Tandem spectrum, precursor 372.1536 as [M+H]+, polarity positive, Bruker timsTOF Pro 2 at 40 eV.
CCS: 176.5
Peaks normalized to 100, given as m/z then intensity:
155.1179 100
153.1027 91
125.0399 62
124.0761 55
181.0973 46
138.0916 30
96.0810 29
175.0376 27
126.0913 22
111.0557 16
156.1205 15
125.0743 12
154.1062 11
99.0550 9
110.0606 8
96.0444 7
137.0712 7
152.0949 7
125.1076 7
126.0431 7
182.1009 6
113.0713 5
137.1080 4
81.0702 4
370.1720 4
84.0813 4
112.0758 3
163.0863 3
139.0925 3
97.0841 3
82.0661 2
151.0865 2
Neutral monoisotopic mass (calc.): 371.1457
What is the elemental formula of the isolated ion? C17H21F3N3O3+
Annotated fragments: 155.1179 C8H15N2O+; 153.1027 C8H13N2O+; 125.0399 C7H6FO+
m/z 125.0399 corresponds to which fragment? C7H6FO+
What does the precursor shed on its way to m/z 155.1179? C9H6F3NO2
Determine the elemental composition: C17H20F3N3O3
How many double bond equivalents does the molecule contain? 8
List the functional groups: lactam; urea; benzene ring; piperidine; aryl fluoride
Best-matching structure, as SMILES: CN1CC2C(CCCN2C(=O)NCc2ccc(OC(F)F)c(F)c2)C1=O
